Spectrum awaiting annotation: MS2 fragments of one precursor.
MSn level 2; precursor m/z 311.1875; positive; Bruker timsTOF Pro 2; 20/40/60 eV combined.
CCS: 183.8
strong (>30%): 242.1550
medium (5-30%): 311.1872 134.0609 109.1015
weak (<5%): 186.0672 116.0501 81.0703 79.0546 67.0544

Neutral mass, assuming [M+H]+: 311.1875 - 1.0073 = 310.1802 Da.
Candidates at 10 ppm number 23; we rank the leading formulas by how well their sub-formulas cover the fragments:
C15H23FN4O2 -0.9 ppm, 100%
C18H22N4O +2.8 ppm, 100%
C8H23FN10S -3.1 ppm, 99%
C15H26N4OS -8.1 ppm, 99%
Fragment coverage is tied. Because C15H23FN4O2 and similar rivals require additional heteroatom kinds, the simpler C18H22N4O is chosen (+2.8 ppm; RDBE 10).
Annotated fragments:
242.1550 C16H20NO+, loss of C2H3N3
134.0609 C8H8NO+, loss of C10H15N3
109.1015 C8H13+, loss of C10H10N4O
Record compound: N-({bicyclo[2.2.1]heptan-1-yl}methyl)-2-[(1H-1,2,4-triazol-1-yl)methyl]benzamide [C18H22N4O] O=C(NCC12CCC(CC1)C2)c1ccccc1Cn1cncn1
